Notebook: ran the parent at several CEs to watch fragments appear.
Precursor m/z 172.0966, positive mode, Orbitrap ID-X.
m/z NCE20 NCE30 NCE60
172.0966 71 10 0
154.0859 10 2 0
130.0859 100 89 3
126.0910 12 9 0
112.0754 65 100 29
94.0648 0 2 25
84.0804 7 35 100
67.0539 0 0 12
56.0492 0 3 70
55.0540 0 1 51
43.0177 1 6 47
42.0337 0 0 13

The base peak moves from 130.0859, C6H12NO2+, at the lowest energy to 84.0804, C5H10N+, at the highest.
Adduct: [M+H]+
Fragments: 154.0859 C8H12NO2+, 130.0859 C6H12NO2+, 126.0910 C7H12NO+, 112.0754 C6H10NO+, 94.0648 C6H8N+, 84.0804 C5H10N+, 67.0539 C5H7+, 56.0492 C3H6N+
Formula: C8H13NO3
Smiles: CC(=O)N1CCC(C(=O)O)CC1
Name: 1-Acetylpiperidine-4-carboxylic acid
